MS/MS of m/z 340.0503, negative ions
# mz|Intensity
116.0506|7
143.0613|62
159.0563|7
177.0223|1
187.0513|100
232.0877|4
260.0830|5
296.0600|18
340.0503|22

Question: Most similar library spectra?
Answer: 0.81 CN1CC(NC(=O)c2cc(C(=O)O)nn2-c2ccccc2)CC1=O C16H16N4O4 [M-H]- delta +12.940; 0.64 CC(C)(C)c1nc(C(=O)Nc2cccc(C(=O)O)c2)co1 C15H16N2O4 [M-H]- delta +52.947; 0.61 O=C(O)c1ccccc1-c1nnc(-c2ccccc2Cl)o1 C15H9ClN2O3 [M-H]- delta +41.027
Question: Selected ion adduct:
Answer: [M-H]-
Question: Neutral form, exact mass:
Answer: 341.0567
Question: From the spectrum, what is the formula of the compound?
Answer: C17H12ClN3O3
Question: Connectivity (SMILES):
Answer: c1(-n2nc(C(=O)O)cc2C(=O)Nc2ccccc2Cl)ccccc1
Question: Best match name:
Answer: 5-[(2-chlorophenyl)carbamoyl]-1-phenyl-1H-pyrazole-3-carboxylic acid
Question: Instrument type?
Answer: Bruker timsTOF Pro 2
Question: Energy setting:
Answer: 20 eV
Question: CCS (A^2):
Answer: 176.3
